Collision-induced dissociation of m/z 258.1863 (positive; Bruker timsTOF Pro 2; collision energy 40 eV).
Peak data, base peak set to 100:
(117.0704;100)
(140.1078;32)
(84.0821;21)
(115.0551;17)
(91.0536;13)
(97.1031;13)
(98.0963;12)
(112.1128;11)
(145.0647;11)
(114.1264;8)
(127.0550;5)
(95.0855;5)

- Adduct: [M+H-NH3]+
- Fragmentation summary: 140.1078 C8H14NO+, 117.0704 C9H9+, 115.0551 C9H7+, 91.0536 C7H7+, 84.0821 C5H10N+
- Assigned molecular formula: C17H26N2O
- Key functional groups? amide, primary amine, benzene ring, piperidine
- Give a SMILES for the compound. CC1CCCN(C(=O)CCC(N)c2ccccc2)C1C
- Name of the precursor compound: 4-amino-1-(2,3-dimethylpiperidin-1-yl)-4-phenylbutan-1-one
